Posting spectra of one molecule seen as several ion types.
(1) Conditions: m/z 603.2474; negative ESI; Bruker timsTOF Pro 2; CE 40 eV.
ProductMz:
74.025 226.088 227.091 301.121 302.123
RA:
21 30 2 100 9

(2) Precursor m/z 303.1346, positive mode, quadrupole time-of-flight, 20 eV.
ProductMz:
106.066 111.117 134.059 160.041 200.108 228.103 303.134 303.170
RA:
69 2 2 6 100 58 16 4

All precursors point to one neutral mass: 302.1273 from 603.2474 as [2M-H]-; 302.1273 from 303.1346 as [M+H]+.
Question: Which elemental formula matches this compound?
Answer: C16H18N2O4
Question: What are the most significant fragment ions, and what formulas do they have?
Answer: from the [2M-H]- precursor, 301.121 C16H17N2O4-; 226.088 C14H12NO2-; 74.025 C2H4NO2-
Question: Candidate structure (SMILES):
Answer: O=C(O)CNC(=O)Cc1ccc(NC(=O)C2CC=CC2)cc1
